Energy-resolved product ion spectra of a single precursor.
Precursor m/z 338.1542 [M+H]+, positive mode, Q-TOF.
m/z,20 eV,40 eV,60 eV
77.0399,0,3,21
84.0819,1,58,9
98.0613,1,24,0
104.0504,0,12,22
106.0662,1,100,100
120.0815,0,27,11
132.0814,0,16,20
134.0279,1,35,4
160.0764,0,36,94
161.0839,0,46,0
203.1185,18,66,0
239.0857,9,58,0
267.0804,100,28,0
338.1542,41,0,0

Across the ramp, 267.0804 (C12H15N2O3S+) is the base peak at the low end and 106.0662 (C7H8N+) at the high end.
Elemental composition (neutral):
C16H23N3O3S
What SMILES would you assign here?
CCN(C1CCN(c2ccccc2)C1=O)S(=O)(=O)N1CCCC1
